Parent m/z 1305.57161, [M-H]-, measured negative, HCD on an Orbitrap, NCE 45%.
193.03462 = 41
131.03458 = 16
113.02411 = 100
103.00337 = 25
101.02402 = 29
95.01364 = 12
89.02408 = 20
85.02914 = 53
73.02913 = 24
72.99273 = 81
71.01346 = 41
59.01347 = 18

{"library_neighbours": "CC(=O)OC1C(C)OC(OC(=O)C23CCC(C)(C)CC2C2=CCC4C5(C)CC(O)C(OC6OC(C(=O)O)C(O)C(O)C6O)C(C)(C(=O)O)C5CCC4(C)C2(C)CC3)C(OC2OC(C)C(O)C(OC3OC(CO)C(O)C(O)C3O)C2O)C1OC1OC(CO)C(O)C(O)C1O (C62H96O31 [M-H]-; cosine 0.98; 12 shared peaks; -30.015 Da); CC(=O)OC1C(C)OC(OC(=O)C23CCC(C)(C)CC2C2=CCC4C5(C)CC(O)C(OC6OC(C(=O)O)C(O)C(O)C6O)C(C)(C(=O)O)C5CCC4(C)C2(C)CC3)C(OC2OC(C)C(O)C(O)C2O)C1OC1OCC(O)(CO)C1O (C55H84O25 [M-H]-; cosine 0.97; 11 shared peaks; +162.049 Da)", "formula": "C61H94O30", "fragments": "193.03462 C6H9O7-, 113.02411 C5H5O3-, 85.02914 C4H5O2-, 72.99273 C2HO3-, 71.01346 C3H3O2-", "diagnostic_ions": "113.02411 = hexuronic-acid or hexose ring fragment; 59.01347 = acetate or sugar cross-ring ion", "class": "Lipids and lipid-like molecules > Prenol lipids > Terpene glycosides", "groups": "carboxylic acid, ester, alcohol, glycoside", "smiles": "CC(=O)OC1C(C)OC(OC(=O)C23CCC(C)(C)CC2C2=CCC4C5(C)CC(O)C(OC6OC(C(=O)O)C(O)C(O)C6O)C(C)(C(=O)O)C5CCC4(C)C2(C)CC3)C(OC2OC(C)C(O)C(OC3OC(CO)C(O)C(O)C3O)C2O)C1OC1OCC(O)(CO)C1O", "name": "Herniariasaponin 7"}
